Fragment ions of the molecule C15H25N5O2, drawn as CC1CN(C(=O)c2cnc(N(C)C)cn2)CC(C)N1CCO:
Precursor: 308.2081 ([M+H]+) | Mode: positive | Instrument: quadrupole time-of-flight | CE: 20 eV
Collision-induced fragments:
strong (>30%): 150.067 [C7H8N3O+] 207.125 [C10H15N4O+] 251.151 [C12H19N4O2+] 308.209 [C15H26N5O2+]
medium (5-30%): 247.157 [C13H19N4O+] 290.199 [C15H24N5O+]
weak (<5%): 141.139 [C8H17N2+] 193.109 [C9H13N4O+]
